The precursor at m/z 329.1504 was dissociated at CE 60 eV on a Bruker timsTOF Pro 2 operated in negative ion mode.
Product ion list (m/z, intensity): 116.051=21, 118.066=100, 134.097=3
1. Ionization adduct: [M-H]-
2. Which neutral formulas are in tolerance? C18H22N2O4 (-0.9 ppm), C10H24ClFN6O3 (-1.7 ppm), C19H18N6 (-4.9 ppm); 48 CHNOPSFCl formulas within 10 ppm
3. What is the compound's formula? C18H22N2O4
4. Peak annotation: 118.066 C8H8N-, 116.051 C8H6N-
5. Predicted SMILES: COC(=O)c1cc(CNC(=O)C(c2ccncc2)C(C)C)oc1C
